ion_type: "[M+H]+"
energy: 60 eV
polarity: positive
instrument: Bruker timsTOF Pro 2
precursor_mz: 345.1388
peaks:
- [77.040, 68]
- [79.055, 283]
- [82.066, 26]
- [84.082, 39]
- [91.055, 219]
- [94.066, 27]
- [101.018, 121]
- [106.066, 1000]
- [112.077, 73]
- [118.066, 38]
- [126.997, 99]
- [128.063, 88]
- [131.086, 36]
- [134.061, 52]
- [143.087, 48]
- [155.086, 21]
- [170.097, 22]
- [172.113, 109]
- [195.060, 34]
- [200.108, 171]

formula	C17H20N4O2S
smiles	NC(=O)C(c1ccccc1)N1CCC(C(=O)Nc2nccs2)CC1
